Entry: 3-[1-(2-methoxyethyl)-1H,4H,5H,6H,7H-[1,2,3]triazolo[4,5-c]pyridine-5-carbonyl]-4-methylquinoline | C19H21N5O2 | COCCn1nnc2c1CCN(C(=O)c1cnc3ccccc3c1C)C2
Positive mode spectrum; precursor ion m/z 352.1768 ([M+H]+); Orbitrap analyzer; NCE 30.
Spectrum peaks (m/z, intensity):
strong (>30%): 170.0599 183.1240 172.0757
medium (5-30%): 352.1763 155.1177 181.1084 138.0913
weak (<5%): 142.0651
